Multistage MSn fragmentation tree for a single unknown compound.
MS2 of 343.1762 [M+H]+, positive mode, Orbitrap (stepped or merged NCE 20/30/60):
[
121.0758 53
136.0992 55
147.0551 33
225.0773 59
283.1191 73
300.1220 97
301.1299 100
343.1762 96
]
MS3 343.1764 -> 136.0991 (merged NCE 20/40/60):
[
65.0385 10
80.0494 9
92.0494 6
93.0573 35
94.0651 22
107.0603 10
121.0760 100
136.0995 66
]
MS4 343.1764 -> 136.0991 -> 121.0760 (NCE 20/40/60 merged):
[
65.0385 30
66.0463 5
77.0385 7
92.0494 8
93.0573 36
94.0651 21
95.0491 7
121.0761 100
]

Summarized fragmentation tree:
C18H23N4O3+ -(C10H11N2O3)-> C8H12N2+ -(CH3)-> C7H9N2+
Q: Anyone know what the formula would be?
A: C18H22N4O3
Q: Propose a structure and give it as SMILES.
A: CCN(c1ccc(NC(=O)c2cnc(C(=O)OC)cn2)cc1)C(C)C
